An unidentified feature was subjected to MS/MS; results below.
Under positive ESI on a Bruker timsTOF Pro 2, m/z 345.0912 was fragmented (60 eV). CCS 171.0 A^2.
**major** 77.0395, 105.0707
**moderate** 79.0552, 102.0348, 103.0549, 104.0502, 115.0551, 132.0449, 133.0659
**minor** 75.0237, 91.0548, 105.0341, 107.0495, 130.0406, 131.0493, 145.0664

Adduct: [M+H]+
Formula: C17H16N2O4S
Smiles: O=S(=O)(Cc1noc2ccccc12)NC1COc2ccccc2C1
